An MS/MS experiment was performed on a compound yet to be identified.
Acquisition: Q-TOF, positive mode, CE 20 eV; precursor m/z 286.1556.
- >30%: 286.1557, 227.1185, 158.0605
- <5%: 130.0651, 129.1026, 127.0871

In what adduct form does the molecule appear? [M+H]+. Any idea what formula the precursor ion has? C16H20N3O2+. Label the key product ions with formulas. 227.1185 C14H15N2O+; 158.0605 C10H8NO+; 129.1026 C6H13N2O+. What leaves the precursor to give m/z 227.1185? C2H5NO. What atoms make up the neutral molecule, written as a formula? C16H19N3O2. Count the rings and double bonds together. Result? 9. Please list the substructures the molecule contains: amide, tertiary amine, benzene ring, pyridine, pyrrolidine. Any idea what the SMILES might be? CNC(=O)C1CCCN1Cc1cc2ccccc2[nH]c1=O.
